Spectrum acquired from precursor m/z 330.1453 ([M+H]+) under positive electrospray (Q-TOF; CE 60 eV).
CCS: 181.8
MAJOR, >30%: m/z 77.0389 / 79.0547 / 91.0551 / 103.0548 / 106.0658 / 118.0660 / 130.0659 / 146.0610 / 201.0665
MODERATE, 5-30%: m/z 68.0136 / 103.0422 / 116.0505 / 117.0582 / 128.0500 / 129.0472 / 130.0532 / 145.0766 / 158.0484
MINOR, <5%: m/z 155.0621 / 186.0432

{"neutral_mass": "329.1376", "precursor_ion": "C17H20N3O4+", "formula": "C17H19N3O4", "smiles": "COC(=O)C1(NC(=O)c2cc(=O)n(-c3ccc(C)cc3)[nH]2)CCC1"}
